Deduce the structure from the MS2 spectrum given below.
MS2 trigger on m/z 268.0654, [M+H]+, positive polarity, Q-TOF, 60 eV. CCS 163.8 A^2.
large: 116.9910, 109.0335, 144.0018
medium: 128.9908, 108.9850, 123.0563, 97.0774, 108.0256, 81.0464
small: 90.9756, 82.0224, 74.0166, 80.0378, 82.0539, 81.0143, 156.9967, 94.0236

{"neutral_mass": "267.0575", "precursor_ion": "C12H12ClFN3O+", "fragments": "144.0018 C6H4ClFN+; 128.9908 C6H3ClF+; 109.0335 C6H4FN+; 108.0256 C6H3FN+; 97.0774 C5H9N2+", "formula": "C12H11ClFN3O", "rdbe": "8", "groups": "amide, benzene ring, pyrazole, aryl fluoride, aryl chloride", "smiles": "Cc1cc(C(=O)Nc2ccc(F)c(Cl)c2)n(C)n1"}
